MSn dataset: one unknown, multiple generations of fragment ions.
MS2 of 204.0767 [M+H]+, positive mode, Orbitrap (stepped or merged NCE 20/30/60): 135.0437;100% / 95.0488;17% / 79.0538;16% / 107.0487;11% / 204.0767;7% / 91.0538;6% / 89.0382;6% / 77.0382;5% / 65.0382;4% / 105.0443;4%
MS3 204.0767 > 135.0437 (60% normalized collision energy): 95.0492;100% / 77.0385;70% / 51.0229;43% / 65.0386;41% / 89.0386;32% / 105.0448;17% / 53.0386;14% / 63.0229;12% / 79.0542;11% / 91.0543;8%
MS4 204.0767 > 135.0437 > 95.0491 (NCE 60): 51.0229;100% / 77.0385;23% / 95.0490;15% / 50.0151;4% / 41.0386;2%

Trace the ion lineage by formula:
C10H10N3O2+ -(C2H3N3)-> C8H7O2+ -(C2O)-> C6H7O+
formula	C10H9N3O2
smiles	O=C(O)c1cccc(Cn2ccnn2)c1
